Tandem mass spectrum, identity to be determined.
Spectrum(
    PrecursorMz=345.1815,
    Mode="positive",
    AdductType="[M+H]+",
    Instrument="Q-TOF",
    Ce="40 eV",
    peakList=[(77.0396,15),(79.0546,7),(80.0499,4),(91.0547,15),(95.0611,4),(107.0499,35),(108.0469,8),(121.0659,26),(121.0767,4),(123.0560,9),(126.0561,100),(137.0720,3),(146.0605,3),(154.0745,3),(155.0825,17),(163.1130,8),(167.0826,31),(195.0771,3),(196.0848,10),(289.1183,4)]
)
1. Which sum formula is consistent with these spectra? C19H24N2O4
2. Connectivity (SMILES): CCC(C)c1ccccc1OCC(=O)N1CC(c2cc(CO)on2)C1
